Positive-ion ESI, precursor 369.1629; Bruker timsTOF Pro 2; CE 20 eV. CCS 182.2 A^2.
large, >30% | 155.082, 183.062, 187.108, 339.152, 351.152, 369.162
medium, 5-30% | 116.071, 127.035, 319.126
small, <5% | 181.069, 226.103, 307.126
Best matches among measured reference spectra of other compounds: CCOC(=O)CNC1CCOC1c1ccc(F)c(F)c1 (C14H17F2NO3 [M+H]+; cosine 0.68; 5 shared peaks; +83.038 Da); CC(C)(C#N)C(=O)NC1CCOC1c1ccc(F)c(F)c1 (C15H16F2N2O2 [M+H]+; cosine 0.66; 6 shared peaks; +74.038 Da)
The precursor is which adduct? [M+H]+
Uncharged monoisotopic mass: 368.1548
What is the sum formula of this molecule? C18H22F2N2O4
Major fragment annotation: 351.152 C18H21F2N2O3+; 339.152 C17H21F2N2O3+; 187.108 C8H15N2O3+
Putative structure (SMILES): C(=O)(CCN1CCC(NC2CCOC2c2ccc(F)c(F)c2)C1=O)OC
